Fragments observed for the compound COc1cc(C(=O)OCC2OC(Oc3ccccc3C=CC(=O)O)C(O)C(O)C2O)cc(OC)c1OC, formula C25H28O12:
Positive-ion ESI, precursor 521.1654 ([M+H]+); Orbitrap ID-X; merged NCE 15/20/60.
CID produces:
high (over 30%): 195.0654 [C10H11O4+]
mid (5 to 30%): 357.1182 [C16H21O9+] 152.0469 [C8H8O3+] 213.0762 [C10H13O5+] 339.1077 [C16H19O8+] 103.0542 [C8H7+] 139.0755 [C8H11O2+] 147.0442 [C9H7O2+]
